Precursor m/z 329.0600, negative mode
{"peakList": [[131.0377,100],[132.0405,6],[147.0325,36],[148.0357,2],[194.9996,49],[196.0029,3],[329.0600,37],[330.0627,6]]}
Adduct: [M-H]-
Formula: C16H14N2O4S
Smiles: c1(S(=O)(=O)N2CCOc3ccccc32)ccc2c(c1)CC(=O)N2
Instrument: Bruker timsTOF Pro 2
Collision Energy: 20/40/60 eV combined
Ccs: 172.2
